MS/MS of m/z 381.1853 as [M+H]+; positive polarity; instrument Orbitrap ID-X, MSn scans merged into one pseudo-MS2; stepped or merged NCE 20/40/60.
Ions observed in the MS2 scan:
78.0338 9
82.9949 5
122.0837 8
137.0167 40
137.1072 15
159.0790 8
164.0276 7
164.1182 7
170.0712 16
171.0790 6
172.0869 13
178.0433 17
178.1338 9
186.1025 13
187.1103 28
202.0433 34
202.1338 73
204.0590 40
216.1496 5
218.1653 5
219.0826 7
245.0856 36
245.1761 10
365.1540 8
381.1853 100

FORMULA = C20H24N6S
SMILES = N1(c2nc3cnccc3s2)CC2CN(c3ccc(C(C)(C)C)nn3)CC2C1
